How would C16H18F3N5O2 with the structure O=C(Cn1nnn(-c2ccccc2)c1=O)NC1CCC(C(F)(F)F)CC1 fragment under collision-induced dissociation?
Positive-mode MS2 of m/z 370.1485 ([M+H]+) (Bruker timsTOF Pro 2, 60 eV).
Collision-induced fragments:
77.0389:12[C6H5+] 91.0427:12 91.0547:35 92.0497:40[C6H6N+] 101.0345:8 109.0445:81[C7H6F+] 111.0607:58[C7H8F+] 119.0369:66 119.0605:100 120.0449:45 131.0672:37[C7H9F2+] 147.0555:24
Collision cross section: 187.8
